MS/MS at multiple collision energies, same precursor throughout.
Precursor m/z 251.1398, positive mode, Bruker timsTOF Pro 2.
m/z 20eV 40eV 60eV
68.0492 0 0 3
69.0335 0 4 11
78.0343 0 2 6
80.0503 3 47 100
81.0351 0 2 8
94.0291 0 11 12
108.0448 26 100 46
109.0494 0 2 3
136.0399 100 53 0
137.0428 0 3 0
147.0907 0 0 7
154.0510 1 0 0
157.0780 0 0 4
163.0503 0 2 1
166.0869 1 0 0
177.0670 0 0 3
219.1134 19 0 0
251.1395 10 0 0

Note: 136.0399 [C7H6NO2+] is the top peak at low CE, replaced by 80.0503 [C5H6N+] once the energy is high.
Adduct: [M+H]+
Fragments: 219.1134 C12H15N2O2+; 136.0399 C7H6NO2+; 108.0448 C6H6NO+; 94.0291 C5H4NO+; 80.0503 C5H6N+; 69.0335 C4H5O+
Formula: C13H18N2O3
Smiles: COCCN(C(=O)c1ncoc1C1CC1)C1CC1
